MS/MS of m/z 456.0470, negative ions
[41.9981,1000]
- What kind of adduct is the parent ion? [M-H]-
- Which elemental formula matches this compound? C18H14F3N3O6S
- MS2 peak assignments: 41.9981 CNO-
- In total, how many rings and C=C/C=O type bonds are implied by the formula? 12
- Assign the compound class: Benzenoids > Benzene and substituted derivatives > Diphenylethers
- Annotation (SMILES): Cc1cc(-n2c(=O)[nH]c(=O)n(C)c2=O)ccc1Oc1ccc(S(=O)(=O)C(F)(F)F)cc1
- Compound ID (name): Ponazuril
- MS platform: Orbitrap ID-X
- Collision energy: NCE 30
